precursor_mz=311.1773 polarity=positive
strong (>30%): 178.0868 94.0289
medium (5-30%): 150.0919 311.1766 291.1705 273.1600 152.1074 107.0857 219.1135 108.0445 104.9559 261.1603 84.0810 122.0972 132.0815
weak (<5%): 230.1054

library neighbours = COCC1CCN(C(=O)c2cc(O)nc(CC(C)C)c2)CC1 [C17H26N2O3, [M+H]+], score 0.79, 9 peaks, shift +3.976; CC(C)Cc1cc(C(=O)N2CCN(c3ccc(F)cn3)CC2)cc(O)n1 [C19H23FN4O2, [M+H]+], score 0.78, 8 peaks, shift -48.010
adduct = [M+H]+
candidate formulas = C18H27ClO2 (+0.2 ppm), C17H27O3P (+0.8 ppm), C16H23FN2O3 (+2.4 ppm), C14H20F2N6 (-5.6 ppm), C19H22N2O2 (+6.1 ppm); 25 CHNOPSFCl formulas within 10 ppm
formula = C16H23FN2O3
diagnostic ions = 84.0810 = tetrahydropyridinium (piperidine type)
smiles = CC(C)Cc1cc(C(=O)N2CCCC(F)(CO)C2)cc(O)n1
instrument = Bruker timsTOF Pro 2
collision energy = 40 eV
ccs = 176.1
